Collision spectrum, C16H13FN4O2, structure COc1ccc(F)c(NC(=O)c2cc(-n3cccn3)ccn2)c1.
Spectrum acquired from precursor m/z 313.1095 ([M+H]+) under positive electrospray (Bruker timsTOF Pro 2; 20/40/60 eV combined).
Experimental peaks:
69.045:9 / 76.018:23 / 90.034:3 / 117.045:6 / 144.056:100 / 172.051:20 / 295.099:14 / 313.110:31
Ion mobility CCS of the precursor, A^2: 171.5
